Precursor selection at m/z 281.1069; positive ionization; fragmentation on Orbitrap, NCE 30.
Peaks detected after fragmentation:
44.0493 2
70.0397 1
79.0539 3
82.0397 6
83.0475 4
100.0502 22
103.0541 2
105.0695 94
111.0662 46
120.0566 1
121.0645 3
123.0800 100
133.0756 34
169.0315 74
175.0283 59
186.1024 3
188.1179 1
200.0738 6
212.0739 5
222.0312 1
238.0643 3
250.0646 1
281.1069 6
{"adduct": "[M+H]+", "fragments": "200.0738 C9H14NO2S+, 175.0283 C4H7N4O2S+, 169.0315 C8H9O2S+, 111.0662 C4H7N4+, 105.0695 C8H9+", "formula": "C12H16N4O2S", "smiles": "Cc1ccc(S(=O)(=O)N(C)Cc2ncn[nH]2)c(C)c1"}
